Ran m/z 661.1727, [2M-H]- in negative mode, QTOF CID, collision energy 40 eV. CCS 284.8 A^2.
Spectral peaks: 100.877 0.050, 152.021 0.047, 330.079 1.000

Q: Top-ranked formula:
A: C14H18FNO5S
